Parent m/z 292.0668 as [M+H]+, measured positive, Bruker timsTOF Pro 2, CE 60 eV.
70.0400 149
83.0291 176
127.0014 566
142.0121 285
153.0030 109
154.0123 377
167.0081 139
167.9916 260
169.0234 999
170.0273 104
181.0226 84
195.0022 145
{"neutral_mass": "291.0590", "formula": "C12H10FN5OS", "fragments": "195.0022 C8H4FN2OS+, 181.0226 C8H6FN2S+, 169.0234 C7H6FN2S+, 167.0081 C7H4FN2S+, 154.0123 C7H5FNS+, 153.0030 C7H4FNS+, 70.0400 C2H4N3+", "smiles": "O=C(CCn1cncn1)Nc1nc2ccc(F)cc2s1", "name": "N-(6-fluoro-1,3-benzothiazol-2-yl)-3-(1H-1,2,4-triazol-1-yl)propanamide"}
